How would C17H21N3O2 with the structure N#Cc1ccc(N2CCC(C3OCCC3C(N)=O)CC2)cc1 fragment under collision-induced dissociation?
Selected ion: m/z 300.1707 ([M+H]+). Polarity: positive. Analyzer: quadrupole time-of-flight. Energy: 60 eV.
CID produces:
75.0245[4],77.0398[16],79.0552[7],81.0713[8],
91.0549[11],102.0351[37],104.0501[27],116.0500[3],
129.0456[15],130.0419[12],131.0612[100],155.0621[5],
169.0763[4],181.0771[10],183.0932[6],185.1079[4],
195.0938[4],196.0987[4]
CCS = 173.0
